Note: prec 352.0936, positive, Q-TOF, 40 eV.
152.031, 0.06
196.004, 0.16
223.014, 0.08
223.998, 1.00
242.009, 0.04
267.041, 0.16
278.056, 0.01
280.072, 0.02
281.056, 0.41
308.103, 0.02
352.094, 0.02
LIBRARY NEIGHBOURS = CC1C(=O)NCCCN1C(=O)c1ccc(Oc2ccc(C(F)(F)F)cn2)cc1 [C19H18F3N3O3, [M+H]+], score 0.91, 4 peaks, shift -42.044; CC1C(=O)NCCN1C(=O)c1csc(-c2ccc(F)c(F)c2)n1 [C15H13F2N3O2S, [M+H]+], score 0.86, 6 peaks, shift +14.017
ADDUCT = [M+H]+
CANDIDATE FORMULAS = C16H15F2N3O2S (+2.9 ppm), C11H15F6N3OS (+6.6 ppm), C18H16ClF2NO2 (+7.3 ppm); 105 CHNOPSFCl formulas within 10 ppm
FORMULA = C16H15F2N3O2S
GROUPS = amide; lactam; benzene ring; piperazine; thiazole; aryl fluoride
SMILES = CC1C(=O)N(C)CCN1C(=O)c1csc(-c2c(F)cccc2F)n1
